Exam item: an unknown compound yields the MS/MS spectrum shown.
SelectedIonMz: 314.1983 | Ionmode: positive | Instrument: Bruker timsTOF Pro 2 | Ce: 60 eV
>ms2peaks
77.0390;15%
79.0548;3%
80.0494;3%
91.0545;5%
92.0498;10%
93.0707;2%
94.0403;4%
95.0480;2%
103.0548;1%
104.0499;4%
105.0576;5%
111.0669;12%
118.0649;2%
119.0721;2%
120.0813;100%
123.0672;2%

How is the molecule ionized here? [M+H]+
Chemical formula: C17H23N5O
Output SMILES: Cc1ccc(CCNc2nccc(NC3CCCOC3)n2)cn1
Identify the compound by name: N2-[2-(6-methylpyridin-3-yl)ethyl]-N4-(oxan-3-yl)pyrimidine-2,4-diamine
